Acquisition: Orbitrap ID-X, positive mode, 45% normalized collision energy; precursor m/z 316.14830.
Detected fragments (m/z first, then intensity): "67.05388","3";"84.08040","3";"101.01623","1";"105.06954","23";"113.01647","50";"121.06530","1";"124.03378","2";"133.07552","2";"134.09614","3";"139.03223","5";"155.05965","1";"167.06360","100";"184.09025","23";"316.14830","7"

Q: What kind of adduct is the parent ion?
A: [M+H]+
Q: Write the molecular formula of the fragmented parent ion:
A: C17H22N3OS+
Q: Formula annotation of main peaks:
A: 184.09025 C8H14N3S+, 167.06360 C8H11N2S+, 139.03223 C6H7N2S+, 113.01647 C4H5N2S+, 105.06954 C8H9+, 84.08040 C5H10N+
Q: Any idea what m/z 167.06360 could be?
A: C8H11N2S+
Q: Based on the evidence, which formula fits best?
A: C17H21N3OS
Q: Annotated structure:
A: C(=O)(Cc1cccc(C)c1)NCC1CCCN1c1nccs1
